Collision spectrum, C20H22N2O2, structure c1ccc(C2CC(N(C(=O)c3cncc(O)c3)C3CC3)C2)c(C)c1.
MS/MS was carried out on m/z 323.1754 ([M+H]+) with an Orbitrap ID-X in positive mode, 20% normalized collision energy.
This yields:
323.175 | 1.00 C20H23N2O2+ / 205.097 | 0.02 C11H13N2O2+ / 200.143 | 0.07 C14H18N+ / 179.081 | 0.02 C9H11N2O2+ / 145.101 | 0.14 C11H13+ / 124.039 | 0.03 C6H6NO2+ / 122.023 | 0.03 C6H4NO2+
